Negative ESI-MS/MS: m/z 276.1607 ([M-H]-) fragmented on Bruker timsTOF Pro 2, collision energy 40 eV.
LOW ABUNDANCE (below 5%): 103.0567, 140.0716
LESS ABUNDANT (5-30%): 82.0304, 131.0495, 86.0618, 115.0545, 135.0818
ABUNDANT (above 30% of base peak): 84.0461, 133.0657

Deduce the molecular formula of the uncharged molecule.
C16H23NO3
Propose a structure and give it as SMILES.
O=C(O)CCN1CCC(OCCCc2ccccc2)C1
